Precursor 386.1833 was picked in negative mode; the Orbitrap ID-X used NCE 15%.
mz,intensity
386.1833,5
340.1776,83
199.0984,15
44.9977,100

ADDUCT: [M+HCOO]-
FORMULA: C18H23N5O2
FRAGMENTS: 340.1776 C18H22N5O2-; 199.0984 C11H11N4-
GROUPS: alcohol, urea, benzene ring
NAME: 3-phenyl-N-[(1r,4r)-4-hydroxycyclohexyl]-5H,6H,7H,8H-[1,2,4]triazolo[4,3-a]pyrazine-7-carboxamide
SMILES: O=C(NC1CCC(O)CC1)N1CCn2c(nnc2-c2ccccc2)C1
